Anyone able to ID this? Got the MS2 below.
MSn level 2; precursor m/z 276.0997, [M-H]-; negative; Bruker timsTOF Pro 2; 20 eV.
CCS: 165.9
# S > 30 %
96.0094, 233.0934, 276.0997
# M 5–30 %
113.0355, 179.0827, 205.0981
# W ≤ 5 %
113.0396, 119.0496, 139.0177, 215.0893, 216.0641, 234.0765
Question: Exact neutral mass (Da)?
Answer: 277.1063
Question: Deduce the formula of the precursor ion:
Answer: C13H14N3O4-
Question: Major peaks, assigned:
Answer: 233.0934 C12H13N2O3-, 205.0981 C11H13N2O2-, 96.0094 C4H2NO2-
Question: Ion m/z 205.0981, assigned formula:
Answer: C11H13N2O2-
Question: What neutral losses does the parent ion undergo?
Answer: CHNO (isocyanic acid) to 233.0934
Question: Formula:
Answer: C13H15N3O4
Question: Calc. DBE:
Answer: 8
Question: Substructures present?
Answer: amide; imide; urea; furan
Question: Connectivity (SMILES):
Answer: O=C(CC1NC(=O)NC1=O)NC1CCCc2occc21
